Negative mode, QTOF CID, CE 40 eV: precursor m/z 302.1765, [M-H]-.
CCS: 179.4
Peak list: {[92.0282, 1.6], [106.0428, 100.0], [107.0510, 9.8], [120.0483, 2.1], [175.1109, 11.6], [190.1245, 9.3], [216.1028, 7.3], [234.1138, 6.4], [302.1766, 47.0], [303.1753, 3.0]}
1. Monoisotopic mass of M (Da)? 303.1834
2. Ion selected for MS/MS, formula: C18H24NO3-
3. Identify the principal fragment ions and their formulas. 234.1138 C13H16NO3-, 216.1028 C13H14NO2-, 190.1245 C12H16NO-, 107.0510 C7H7O-, 106.0428 C7H6O-
4. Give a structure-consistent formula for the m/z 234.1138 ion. C13H16NO3-
5. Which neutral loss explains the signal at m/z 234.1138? C5H8
6. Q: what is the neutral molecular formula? C18H25NO3
7. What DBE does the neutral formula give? 7
8. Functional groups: carboxylic acid; tertiary amine; benzene ring; piperidine
9. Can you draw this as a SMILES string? O=C(O)C1CCCCN1Cc1cccc(OC2CCCC2)c1
